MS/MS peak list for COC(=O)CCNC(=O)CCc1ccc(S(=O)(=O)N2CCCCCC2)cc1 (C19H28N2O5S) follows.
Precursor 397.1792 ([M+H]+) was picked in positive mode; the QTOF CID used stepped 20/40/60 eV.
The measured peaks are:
<pre>
70.0656 / 0.092 (C4H8N+)
72.0448 / 0.055 (C3H6NO+)
98.0972 / 0.326 (C6H12N+)
103.0550 / 0.053 (C8H7+)
104.0707 / 0.155 (C4H10NO2+)
131.0497 / 0.037 (C9H7O+)
162.0592 / 0.102 (C6H12NO2S+)
188.1443 / 0.135
195.0116 / 0.039 (C9H7O3S+)
202.1596 / 0.053
293.1323 / 0.085 (C15H21N2O2S+)
294.1165 / 0.395 (C15H20NO3S+)
323.1424 / 0.099 (C16H23N2O3S+)
365.1537 / 1.000 (C18H25N2O4S+)
367.1528 / 0.099
397.1796 / 0.204 (C19H29N2O5S+)
</pre>
